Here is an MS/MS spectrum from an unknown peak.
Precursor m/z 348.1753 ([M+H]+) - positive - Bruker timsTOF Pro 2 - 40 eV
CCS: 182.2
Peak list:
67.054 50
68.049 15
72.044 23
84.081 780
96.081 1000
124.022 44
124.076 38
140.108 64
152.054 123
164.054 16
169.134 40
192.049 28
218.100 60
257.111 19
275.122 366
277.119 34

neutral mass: 347.1667
fragments: 275.122 C15H19N2OS+, 152.054 C8H10NS+, 140.108 C8H14NO+, 96.081 C6H10N+, 84.081 C5H10N+
formula: C18H25N3O2S
rdbe: 8
smiles: CCNC(=O)C1(NCC(=O)N2CCSc3ccccc32)CCCC1
